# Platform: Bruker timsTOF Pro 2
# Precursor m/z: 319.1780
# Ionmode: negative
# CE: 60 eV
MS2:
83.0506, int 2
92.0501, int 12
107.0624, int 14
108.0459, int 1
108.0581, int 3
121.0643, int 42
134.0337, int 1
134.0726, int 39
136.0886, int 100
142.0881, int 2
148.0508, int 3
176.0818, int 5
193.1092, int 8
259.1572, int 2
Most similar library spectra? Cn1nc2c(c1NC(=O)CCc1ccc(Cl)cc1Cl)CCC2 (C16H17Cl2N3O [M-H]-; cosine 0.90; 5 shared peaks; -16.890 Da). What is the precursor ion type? [M-H]-. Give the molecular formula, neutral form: C16H24N4O3. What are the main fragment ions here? 193.1092 C9H13N4O-, 136.0886 C7H10N3-, 134.0726 C7H8N3-, 107.0624 C6H7N2-, 92.0501 C6H6N-. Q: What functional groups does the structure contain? amide, lactam, methoxy, pyrazole. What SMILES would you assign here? COC1CCCCN(CC(=O)Nc2c3c(nn2C)CCC3)C1=O.
